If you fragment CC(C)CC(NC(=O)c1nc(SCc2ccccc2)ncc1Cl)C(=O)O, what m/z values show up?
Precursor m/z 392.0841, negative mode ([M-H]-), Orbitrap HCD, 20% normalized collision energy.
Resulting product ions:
<pre>
	57.9749 ... 200
	144.9619 ... 137
	163.9911 ... 138
	171.9726 ... 85
	221.0609 ... 352
	235.0082 ... 646
	253.0187 ... 984
	256.0294 ... 161
	257.0374 ... 888
	312.1152 ... 1000
	320.0968 ... 337
	348.0917 ... 199
</pre>
